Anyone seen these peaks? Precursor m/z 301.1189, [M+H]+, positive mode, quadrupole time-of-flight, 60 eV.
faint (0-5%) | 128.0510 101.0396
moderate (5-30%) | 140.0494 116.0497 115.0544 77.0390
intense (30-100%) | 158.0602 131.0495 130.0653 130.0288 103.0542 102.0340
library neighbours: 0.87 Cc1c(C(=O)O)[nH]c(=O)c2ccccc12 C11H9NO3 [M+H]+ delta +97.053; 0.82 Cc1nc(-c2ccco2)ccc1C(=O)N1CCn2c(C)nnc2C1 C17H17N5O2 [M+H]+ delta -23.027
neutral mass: 300.1110
candidate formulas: C8H18ClFN6O3 (+1.1 ppm), C16H16N2O4 (+2.1 ppm), C17H12N6 (-2.4 ppm), C9H13FN8O3 (+7.2 ppm), C9H21N2O7P (+9.9 ppm); 42 CHNOPSFCl formulas within 10 ppm
formula: C16H16N2O4
fragments: 158.0602 C10H8NO+; 130.0653 C9H8N+; 77.0390 C6H5+
smiles: Cc1c(C(=O)NC2CC(C(=O)O)C2)[nH]c(=O)c2ccccc12
